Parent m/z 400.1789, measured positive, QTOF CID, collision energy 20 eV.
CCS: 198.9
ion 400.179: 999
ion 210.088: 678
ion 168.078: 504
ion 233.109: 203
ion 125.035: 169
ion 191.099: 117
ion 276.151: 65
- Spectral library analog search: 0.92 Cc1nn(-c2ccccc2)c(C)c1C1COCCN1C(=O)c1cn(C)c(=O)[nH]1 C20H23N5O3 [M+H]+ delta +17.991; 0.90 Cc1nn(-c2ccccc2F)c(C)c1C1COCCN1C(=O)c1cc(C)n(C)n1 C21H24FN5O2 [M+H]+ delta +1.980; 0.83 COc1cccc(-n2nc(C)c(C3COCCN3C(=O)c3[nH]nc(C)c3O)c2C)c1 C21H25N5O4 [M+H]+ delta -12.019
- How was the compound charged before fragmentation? [M+H]+
- Theoretical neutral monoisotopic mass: 399.1707
- Possible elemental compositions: C14H28Cl2FN7O (0.0 ppm), C20H22FN5O3 (+2.4 ppm), C20H25ClF3N3 (+6.8 ppm); 88 CHNOPSFCl formulas within 10 ppm
- Based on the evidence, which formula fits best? C20H22FN5O3
- Groups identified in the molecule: amide, benzene ring, morpholine, imidazole, pyrazole, aryl fluoride
- Molecular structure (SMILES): Cc1nn(-c2ccccc2F)c(C)c1C1COCCN1C(=O)c1cn(C)c(=O)[nH]1
